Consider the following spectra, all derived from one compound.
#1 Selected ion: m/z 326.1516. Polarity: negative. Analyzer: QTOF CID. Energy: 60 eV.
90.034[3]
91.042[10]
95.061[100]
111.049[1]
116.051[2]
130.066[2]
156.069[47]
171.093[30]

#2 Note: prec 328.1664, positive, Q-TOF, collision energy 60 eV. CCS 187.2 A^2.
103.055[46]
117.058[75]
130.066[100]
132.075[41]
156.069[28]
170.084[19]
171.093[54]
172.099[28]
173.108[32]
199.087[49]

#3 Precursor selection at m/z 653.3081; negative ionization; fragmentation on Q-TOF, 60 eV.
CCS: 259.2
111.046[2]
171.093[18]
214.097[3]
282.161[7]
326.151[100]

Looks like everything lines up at 327.1589 from 326.1516 as [M-H]-; 327.1591 from 328.1664 as [M+H]+; 327.1577 from 653.3081 as [2M-H]- neutral.
1. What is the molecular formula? C18H21N3O3
2. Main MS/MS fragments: from the [M-H]- precursor, 171.093 C11H11N2-; 95.061 C5H7N2-; 90.034 C6H4N-
3. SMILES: Cc1cc(C)n(-c2ccc(C(=O)NC3CCC(C(=O)O)C3)cc2)n1
4. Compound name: 3-[4-(3,5-dimethyl-1H-pyrazol-1-yl)benzamido]cyclopentane-1-carboxylic acid
